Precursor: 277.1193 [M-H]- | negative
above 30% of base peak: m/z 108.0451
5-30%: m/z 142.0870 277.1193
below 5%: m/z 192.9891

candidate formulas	C14H18N2O4 (-0.3 ppm), C14H24ClFS (-2.0 ppm), C9H18F4N2O3 (+4.4 ppm), C11H19FN2O5 (-4.4 ppm); 9 CHNOPSFCl formulas within 5 ppm
formula	C14H18N2O4
fragments	142.0870 C7H12NO2-, 108.0451 C6H6NO-
groups	carboxylic acid, amide, piperidine
smiles	O=C(O)CC1CCN(C(=O)c2cc(C3CC3)on2)CC1
instrument	Orbitrap ID-X
collision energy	NCE 30
